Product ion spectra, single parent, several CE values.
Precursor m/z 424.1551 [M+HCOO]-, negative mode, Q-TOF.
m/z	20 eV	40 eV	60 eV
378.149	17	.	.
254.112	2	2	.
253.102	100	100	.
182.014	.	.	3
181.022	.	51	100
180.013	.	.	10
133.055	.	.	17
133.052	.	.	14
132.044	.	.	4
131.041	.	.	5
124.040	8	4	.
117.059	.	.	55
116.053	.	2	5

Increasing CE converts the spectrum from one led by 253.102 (C12H17N2O2S-) to one led by 181.022 (C8H7NO2S-).
Q: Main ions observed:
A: 378.149 C18H24N3O4S-, 253.102 C12H17N2O2S-, 181.022 C8H7NO2S-, 180.013 C8H6NO2S-, 117.059 C8H7N-
Q: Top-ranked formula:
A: C18H25N3O4S
Q: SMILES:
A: c1(S(=O)(=O)N(CC)CC)ccc2c(c1)CCN2C(=O)CC1CCC(=O)N1
Q: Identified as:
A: N,N-diethyl-1-[2-(5-oxopyrrolidin-2-yl)acetyl]-2,3-dihydro-1H-indole-5-sulfonamide
